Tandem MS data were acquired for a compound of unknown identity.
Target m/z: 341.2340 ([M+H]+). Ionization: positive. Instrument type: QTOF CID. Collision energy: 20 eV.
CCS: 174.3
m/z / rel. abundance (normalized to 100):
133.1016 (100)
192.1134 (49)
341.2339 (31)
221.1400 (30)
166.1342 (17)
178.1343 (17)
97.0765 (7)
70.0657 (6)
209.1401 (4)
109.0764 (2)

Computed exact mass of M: 340.2263
Parent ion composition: C20H29N4O+
Major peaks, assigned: 221.1400 C11H17N4O+; 192.1134 C10H14N3O+; 133.1016 C10H13+
Peak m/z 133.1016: C10H13+
Loss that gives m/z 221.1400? C9H12
Signature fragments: 70.0657 = pyrrolinium (proline/pyrrolidine immonium)
Neutral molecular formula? C20H28N4O
Sum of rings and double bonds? 9
Predicted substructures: urea; benzene ring; pyrrolidine; pyrazole
SMILES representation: Cc1cc(C)c(CNC(=O)N2CCCC2Cc2ccnn2C)c(C)c1
What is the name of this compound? (2S)-2-[(1-methyl-1H-pyrazol-5-yl)methyl]-N-[(2,4,6-trimethylphenyl)methyl]pyrrolidine-1-carboxamide
